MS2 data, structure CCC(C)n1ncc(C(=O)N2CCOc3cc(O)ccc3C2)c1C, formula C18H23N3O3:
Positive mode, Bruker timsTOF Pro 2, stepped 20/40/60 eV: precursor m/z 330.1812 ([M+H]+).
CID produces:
82.029: 2 = C4H4NO+ | 109.040: 100 = C5H5N2O+ | 123.045: 4 = C7H7O2+ | 152.082: 7 = C7H10N3O+ | 165.103: 47 = C9H13N2O+ | 166.100: 8 = C8H12N3O+ | 274.119: 14 = C14H16N3O3+ | 330.182: 30 = C18H24N3O3+
Ion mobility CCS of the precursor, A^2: 180.2
